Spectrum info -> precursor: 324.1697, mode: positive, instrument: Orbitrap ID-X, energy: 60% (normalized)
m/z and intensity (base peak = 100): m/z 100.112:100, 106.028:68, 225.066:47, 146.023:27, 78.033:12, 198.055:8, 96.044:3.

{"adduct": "[M+H]+", "formula": "C19H21N3O2", "groups": "amide, benzene ring, pyridine, piperidine", "smiles": "CC1CCN(C(=O)c2ccccc2NC(=O)c2cccnc2)CC1"}
